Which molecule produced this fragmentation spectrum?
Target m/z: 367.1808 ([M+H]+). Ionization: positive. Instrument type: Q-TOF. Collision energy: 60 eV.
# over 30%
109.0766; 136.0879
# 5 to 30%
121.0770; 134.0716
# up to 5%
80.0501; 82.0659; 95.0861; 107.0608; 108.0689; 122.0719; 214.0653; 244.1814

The [M+H]+ assignment implies a neutral mass of 367.1808 - 1.0073 = 366.1735 Da.
At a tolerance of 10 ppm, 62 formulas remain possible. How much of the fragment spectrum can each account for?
C15H20F2N8O +1.9 ppm, 100%
C17H26N4O3S +2.6 ppm, 98%
C15H23FN8S -4.1 ppm, 100%
Coverage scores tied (C17H26N4O3S, C15H20F2N8O); formula set to C17H26N4O3S (+2.6 ppm, RDBE 7).
Fragment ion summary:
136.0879 C7H10N3+, loss of C10H17NO3S
134.0716 C7H8N3+, loss of C10H19NO3S
122.0719 C6H8N3+, loss of C11H19NO3S
121.0770 C7H9N2+, loss of C10H18N2O3S
109.0766 C6H9N2+, loss of C11H18N2O3S
108.0689 C6H8N2+, loss of C11H19N2O3S
107.0608 C6H7N2+, loss of C11H20N2O3S
95.0861 C7H11+, loss of C10H16N4O3S
80.0501 C5H6N+, loss of C12H21N3O3S
Portions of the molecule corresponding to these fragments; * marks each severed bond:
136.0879 *C1c2cnn(C)c2CCN1*
134.0716 *C1c2cnn(C)c2CCN1*
109.0766 *CCc1c(*)cnn1C
108.0689 *CCc1c(*)cnn1C
Our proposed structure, Cn1ncc2c1CCN(S(C)(=O)=O)C2C(=O)N1CCCC2(CC1)CC2, matches the formula C17H26N4O3S.
